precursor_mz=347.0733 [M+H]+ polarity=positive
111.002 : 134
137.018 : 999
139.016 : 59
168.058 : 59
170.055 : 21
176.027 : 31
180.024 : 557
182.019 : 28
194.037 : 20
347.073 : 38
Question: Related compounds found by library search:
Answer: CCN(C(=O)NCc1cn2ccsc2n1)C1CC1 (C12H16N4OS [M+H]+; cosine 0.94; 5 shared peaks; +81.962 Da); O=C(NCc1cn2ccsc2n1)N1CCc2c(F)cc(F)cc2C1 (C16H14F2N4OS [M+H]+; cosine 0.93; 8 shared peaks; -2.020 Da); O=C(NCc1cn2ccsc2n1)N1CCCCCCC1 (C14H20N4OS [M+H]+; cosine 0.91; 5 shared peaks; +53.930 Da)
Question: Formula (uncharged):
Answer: C16H15ClN4OS
Question: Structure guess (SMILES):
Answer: s1ccn2cc(CNC(=O)N3CCc4ccc(Cl)cc4C3)nc12
Question: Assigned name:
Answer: 7-chloro-N-({imidazo[2,1-b][1,3]thiazol-6-yl}methyl)-1,2,3,4-tetrahydroisoquinoline-2-carboxamide
Question: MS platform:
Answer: Bruker timsTOF Pro 2
Question: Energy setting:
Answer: stepped 20/40/60 eV
Question: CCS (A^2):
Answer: 184.6
